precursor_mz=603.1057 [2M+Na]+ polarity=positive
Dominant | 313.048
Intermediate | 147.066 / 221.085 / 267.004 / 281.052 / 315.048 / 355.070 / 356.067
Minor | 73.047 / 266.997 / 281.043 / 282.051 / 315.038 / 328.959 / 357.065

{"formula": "C11H10N6O2S", "fragments": "313.048 C11H10N6NaO2S+", "rdbe": "10", "smiles": "O=S(=O)(Nc1ncn(-c2ccccc2)n1)c1c[nH]cn1", "instrument": "Bruker timsTOF Pro 2", "collision_energy": "40 eV", "ccs": "230.8"}
